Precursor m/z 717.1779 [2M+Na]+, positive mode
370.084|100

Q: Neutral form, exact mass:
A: 347.0940
Q: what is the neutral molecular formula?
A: C16H17N3O4S
Q: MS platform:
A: Bruker timsTOF Pro 2
Q: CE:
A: 40 eV
Q: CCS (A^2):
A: 249.7
